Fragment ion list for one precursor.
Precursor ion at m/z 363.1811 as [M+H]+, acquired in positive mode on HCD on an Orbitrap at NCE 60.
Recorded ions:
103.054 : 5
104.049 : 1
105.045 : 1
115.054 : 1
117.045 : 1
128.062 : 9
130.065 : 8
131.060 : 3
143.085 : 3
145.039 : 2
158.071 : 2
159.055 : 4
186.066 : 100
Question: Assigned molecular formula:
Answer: C21H22N4O2
Question: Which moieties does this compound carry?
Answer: amide, alcohol, benzene ring, pyridine, pyrazole
Question: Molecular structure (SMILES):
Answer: Cn1cc(C(=O)NCC2(C(O)c3ccccc3)CC2)c(-c2cccnc2)n1
